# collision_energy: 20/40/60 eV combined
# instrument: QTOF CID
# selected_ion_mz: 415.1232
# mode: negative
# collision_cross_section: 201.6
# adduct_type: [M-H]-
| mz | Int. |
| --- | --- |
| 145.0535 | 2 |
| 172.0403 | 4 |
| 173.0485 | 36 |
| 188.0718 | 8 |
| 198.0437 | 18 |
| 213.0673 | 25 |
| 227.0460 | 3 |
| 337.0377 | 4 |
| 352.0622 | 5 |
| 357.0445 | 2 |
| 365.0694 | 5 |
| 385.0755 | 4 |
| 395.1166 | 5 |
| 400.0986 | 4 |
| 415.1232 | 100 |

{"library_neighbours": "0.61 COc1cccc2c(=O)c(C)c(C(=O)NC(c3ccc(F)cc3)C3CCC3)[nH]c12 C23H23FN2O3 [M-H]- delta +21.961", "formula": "C22H22ClFN2O3", "fragments": "395.1166 C22H20ClN2O3-, 385.0755 C20H15ClFN2O3-, 365.0694 C20H14ClN2O3-, 352.0622 C19H13ClN2O3-, 213.0673 C12H9N2O2-, 198.0437 C11H6N2O2-, 188.0718 C11H10NO2-, 172.0403 C10H6NO2-", "smiles": "COc1cccc2c(=O)c(C)c(C(=O)NC(c3ccc(Cl)cc3F)C(C)C)[nH]c12"}
